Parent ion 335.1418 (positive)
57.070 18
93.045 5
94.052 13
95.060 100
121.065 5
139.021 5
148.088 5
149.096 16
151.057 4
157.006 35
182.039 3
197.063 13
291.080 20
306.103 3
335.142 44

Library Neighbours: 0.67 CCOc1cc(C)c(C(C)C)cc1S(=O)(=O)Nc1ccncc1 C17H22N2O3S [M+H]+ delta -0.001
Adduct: [M+H]+
Neutral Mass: 334.1351
Formula: C17H22N2O3S
Precursor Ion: C17H23N2O3S+
Smiles: c1cc(OCC)c(S(=O)(=O)Nc2ccncc2)cc1C(C)(C)C
Instrument: Orbitrap ID-X
Collision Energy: 45% (normalized)
